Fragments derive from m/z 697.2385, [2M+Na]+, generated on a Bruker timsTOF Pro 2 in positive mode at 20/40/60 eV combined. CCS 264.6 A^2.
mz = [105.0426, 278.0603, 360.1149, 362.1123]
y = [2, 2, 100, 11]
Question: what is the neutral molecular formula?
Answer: C19H19N3OS
Question: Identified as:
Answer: N-(diphenylmethyl)-2-[(1-methyl-1H-imidazol-2-yl)sulfanyl]acetamide
Question: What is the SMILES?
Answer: Cn1ccnc1SCC(=O)NC(c1ccccc1)c1ccccc1
